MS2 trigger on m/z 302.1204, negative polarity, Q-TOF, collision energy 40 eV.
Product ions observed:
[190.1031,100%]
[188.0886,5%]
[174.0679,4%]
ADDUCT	[M-H]-
NEUTRAL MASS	303.1271
FORMULA	C17H18FNO3
FRAGMENTS	190.1031 C12H13FN-, 188.0886 C12H11FN-, 174.0679 C11H10O2-
SMILES	O=C(O)C1CC1C(=O)N1CC2(CCCC2)c2c(F)cccc21
